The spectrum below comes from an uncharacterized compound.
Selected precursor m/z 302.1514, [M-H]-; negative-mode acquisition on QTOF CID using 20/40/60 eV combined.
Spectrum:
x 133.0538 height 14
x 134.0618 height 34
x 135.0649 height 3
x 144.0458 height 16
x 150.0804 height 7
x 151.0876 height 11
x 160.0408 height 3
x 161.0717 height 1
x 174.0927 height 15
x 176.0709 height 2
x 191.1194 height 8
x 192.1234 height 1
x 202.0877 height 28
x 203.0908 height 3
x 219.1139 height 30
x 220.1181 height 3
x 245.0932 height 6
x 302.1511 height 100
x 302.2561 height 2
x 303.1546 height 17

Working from [M-H]-: M = 302.1514 + 1.0073 = 303.1587 Da.
20 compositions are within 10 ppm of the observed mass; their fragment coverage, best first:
C16H21N3O3 +1.3 ppm, 88%
C10H22N7O2P +4.7 ppm, 77%
C9H18FN9O2 +6.4 ppm, 77%
C11H22ClN7O +4.1 ppm, 71%
C9H21N9OS -1.0 ppm, 52%
Most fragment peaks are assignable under C16H21N3O3, so it is kept (+1.3 ppm, RDBE 8).
Fragment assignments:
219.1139 C12H15N2O2-, loss of C4H5NO
202.0877 C12H12NO2-, loss of C4H8N2O
174.0927 C11H12NO-, loss of C5H8N2O2
151.0876 C8H11N2O-, loss of C8H9NO2
144.0458 C9H6NO-, loss of C7H14N2O2
134.0618 C8H8NO-, loss of C8H12N2O2
133.0538 C8H7NO-, loss of C8H13N2O2
Product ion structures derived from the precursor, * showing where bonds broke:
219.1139 *NC(C)c1ccc2c(c1)OC(CC)C(=O)N2
202.0877 *C(C)c1ccc2c(c1)OC(CC)C(=O)N2
The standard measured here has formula C16H21N3O3 and structure C=CCNC(=O)NC(C)c1ccc2c(c1)OC(CC)C(=O)N2.
Because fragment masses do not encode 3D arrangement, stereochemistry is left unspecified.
